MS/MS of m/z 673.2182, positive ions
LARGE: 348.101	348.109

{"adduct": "[2M+Na]+", "neutral_mass": "325.1150", "formula": "C14H14F3N5O", "instrument": "Bruker timsTOF Pro 2", "collision_energy": "60 eV", "ccs": "230.6"}
